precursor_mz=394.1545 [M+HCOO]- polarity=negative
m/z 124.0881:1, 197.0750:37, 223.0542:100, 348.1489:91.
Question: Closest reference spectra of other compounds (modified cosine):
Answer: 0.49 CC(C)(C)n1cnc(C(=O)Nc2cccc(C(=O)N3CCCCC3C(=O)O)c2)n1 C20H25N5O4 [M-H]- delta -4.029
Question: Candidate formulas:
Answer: C9H26ClFN7O2P (+1.4 ppm), C16H23N5O2S (-2.7 ppm), C10H22F3N5O5 (-2.9 ppm); 27 CHNOPSFCl formulas within 5 ppm
Question: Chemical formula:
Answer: C16H23N5O2S
Question: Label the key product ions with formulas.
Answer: 348.1489 C16H22N5O2S-; 223.0542 C10H11N2O2S-; 197.0750 C9H13N2OS-
Question: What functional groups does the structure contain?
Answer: amide; urea; thiophene; pyrazole
Question: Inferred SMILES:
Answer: CCCn1nccc1NC(=O)NC(CC)C(=O)NCc1cccs1
Question: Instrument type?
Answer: Orbitrap ID-X
Question: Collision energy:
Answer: NCE 15%
